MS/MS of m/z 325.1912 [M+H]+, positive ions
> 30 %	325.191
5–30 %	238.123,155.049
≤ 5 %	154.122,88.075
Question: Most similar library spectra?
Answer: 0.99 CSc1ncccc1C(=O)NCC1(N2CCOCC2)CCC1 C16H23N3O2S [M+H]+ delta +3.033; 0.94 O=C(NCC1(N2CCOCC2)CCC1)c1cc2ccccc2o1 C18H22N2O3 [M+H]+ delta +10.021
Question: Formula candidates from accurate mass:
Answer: C20H24N2O2 (+0.4 ppm), C17H28ClF3 (+2.3 ppm), C15H27F3N2S (-2.4 ppm); 13 CHNOPSFCl formulas within 5 ppm
Question: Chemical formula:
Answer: C20H24N2O2
Question: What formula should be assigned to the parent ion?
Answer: C20H25N2O2+
Question: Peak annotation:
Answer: 238.123 C16H16NO+; 155.049 C11H7O+; 154.122 C9H16NO+
Question: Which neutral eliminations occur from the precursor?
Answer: C4H9NO (morpholine) to 238.123
Question: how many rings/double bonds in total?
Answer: 10
Question: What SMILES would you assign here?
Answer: O=C(NCC1(N2CCOCC2)CCC1)c1cccc2ccccc12
Question: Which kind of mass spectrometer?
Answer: Orbitrap ID-X
Question: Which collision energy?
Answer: NCE 20
